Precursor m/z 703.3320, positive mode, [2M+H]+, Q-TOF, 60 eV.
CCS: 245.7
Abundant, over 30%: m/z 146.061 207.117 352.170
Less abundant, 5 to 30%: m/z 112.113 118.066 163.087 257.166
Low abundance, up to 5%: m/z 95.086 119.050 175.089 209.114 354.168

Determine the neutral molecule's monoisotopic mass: 351.1617. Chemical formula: C17H25N3O3S. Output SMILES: CS(=O)(=O)NC1CCCCC1CNC(=O)C1CC1c1cccnc1. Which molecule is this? rac-(1R,2R)-N-[(2-methanesulfonamidocyclohexyl)methyl]-2-(pyridin-3-yl)cyclopropane-1-carboxamide.
